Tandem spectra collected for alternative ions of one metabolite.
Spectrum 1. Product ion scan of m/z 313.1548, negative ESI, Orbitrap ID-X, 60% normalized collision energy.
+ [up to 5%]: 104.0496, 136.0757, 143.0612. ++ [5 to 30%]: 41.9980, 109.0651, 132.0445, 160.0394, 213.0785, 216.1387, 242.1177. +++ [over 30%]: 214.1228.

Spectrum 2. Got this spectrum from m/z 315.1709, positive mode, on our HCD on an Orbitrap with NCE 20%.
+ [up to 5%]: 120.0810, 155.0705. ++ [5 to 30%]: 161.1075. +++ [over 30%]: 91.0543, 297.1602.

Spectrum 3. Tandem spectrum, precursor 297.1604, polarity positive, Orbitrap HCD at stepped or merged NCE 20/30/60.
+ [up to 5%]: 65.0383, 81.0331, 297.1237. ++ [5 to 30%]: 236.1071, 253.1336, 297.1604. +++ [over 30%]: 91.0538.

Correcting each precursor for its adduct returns 314.1621 from 313.1548 as [M-H]-; 314.1636 from 315.1709 as [M+H]+; 314.1637 from 297.1604 as [M+H-H2O]+.
Proposed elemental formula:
C18H22N2O3
Interpreted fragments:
from the [M+H]+ precursor, 297.1602 C18H21N2O2+, 161.1075 C10H13N2+, 91.0543 C7H7+
Canonical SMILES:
N#CCCN(Cc1ccccc1)C(=O)C1CCCCC1C(=O)O
Compound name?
2-{[benzyl(2-cyanoethyl)amino]carbonyl}cyclohexanecarboxylic acid
